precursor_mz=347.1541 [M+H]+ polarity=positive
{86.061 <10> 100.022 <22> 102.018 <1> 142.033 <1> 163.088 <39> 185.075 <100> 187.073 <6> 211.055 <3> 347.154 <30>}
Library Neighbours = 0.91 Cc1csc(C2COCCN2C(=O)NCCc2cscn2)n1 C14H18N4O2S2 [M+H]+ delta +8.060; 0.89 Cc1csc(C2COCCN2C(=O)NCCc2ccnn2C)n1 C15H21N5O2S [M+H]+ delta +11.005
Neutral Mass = 346.1463
Candidate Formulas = C17H22N4O2S (+1.4 ppm), C13H28ClFN2O3S (-7.2 ppm), C14H26N4O2S2 (-8.4 ppm); 69 CHNOPSFCl formulas within 10 ppm
Formula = C17H22N4O2S
Precursor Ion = C17H23N4O2S+
Fragments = 185.075 C8H13N2OS+, 163.088 C9H11N2O+, 100.022 C4H6NS+
Smiles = Cc1ccc(CCNC(=O)N2CCOCC2c2nc(C)cs2)cn1
Instrument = Bruker timsTOF Pro 2
Collision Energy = 20 eV
Ccs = 172.5
